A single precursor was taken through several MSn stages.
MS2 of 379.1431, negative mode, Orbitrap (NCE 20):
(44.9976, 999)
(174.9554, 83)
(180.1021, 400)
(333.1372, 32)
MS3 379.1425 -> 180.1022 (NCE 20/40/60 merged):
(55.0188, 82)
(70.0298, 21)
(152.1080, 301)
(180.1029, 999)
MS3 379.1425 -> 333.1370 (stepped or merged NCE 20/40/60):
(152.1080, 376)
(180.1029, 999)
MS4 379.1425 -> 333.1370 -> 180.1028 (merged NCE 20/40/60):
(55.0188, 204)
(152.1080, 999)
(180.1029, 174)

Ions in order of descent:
C19H24ClN2O4- -(C9H10ClNO2)-> C10H14NO2-
C19H24ClN2O4- -(CH2O2)-> C18H22ClN2O2- -(C8H8ClN)-> C10H14NO2-
Adduct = [M+HCOO]-
Formula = C18H23ClN2O2
Smiles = Cc1ccc(N2CC(C(=O)NC3CCCCC3)CC2=O)cc1Cl
